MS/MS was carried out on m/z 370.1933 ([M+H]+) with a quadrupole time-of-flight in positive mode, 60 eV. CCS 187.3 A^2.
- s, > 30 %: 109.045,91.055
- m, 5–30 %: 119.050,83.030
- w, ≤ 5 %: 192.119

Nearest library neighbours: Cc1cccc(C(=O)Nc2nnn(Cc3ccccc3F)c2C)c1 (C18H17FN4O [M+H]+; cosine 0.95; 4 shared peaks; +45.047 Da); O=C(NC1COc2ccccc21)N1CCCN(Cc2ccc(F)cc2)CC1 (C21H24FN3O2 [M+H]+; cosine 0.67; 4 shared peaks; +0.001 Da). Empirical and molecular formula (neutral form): C21H24FN3O2. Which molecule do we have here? 3-(2,3-dihydro-1-benzofuran-3-yl)-1-{1-[(4-fluorophenyl)methyl]piperidin-4-yl}urea. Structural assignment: O=C(NC1CCN(Cc2ccc(F)cc2)CC1)NC1COc2ccccc21.
